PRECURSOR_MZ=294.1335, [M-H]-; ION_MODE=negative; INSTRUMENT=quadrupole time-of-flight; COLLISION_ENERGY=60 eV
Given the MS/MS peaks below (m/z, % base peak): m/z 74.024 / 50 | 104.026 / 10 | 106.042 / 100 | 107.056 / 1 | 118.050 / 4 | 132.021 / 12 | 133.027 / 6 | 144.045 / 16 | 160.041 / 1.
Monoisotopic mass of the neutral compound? 295.1420. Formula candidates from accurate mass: C16H22FNOS (+0.6 ppm), C8H18FN7O4 (+1.2 ppm), C15H21NO5 (-4.1 ppm), C16H25NS2 (-7.0 ppm), C10H21N3O7 (+9.6 ppm); 21 CHNOPSFCl formulas within 10 ppm. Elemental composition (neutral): C15H21NO5. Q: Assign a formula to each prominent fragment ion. 144.045 C9H6NO-; 132.021 C8H4O2-; 106.042 C7H6O-; 104.026 C7H4O-; 74.024 C2H4NO2-. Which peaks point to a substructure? 74.024 = glycinate. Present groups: carboxylic acid, amide, alcohol, benzene ring. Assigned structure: CC(C)Oc1cccc(CC(=O)NC(C(=O)O)C(C)O)c1.
